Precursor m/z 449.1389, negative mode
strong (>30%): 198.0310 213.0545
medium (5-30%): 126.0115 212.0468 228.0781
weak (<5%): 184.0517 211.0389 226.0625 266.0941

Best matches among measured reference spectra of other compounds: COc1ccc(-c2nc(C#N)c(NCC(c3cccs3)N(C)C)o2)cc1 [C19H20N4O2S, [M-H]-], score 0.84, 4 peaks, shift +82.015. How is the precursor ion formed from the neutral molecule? [M-H]-. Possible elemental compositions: C24H23ClN4O3 (+0.7 ppm), C18H26F3N4O2PS (-1.0 ppm), C20H27ClF3N2O2P (+2.4 ppm), C19H32Cl2N4S2 (+3.6 ppm), C24H26Cl2F2N2 (+4.6 ppm); 135 CHNOPSFCl formulas within 5 ppm. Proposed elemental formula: C24H23ClN4O3. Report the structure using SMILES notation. c1(C#N)cnc2cc(OC)c(OC)cc2c1N1CCC(C(=O)Nc2cccc(Cl)c2)CC1. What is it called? N-(3-CHLOROPHENYL)-1-(3-CYANO-6,7-DIMETHOXYQUINOLIN-4-YL)PIPERIDINE-4-CARBOXAMIDE. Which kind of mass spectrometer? Orbitrap ID-X. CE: 60% (normalized).
